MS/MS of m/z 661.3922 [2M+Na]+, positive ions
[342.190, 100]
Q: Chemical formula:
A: C16H25N5O2
Q: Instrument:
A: Bruker timsTOF Pro 2
Q: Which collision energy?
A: 40 eV
Q: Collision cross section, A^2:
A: 264.4
